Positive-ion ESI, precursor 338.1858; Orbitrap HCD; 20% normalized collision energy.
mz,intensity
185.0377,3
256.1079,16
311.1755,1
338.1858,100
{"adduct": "[M+H]+", "candidate_formulas": "C10H21F2N9O2 (-0.3 ppm), C20H23N3O2 (-1.5 ppm), C11H25FN7O2P (-1.8 ppm); 15 CHNOPSFCl formulas within 5 ppm", "formula": "C20H23N3O2", "smiles": "CCOc1ccc(-c2cc3c(=O)n(CC4CCCC4)ccn3n2)cc1"}
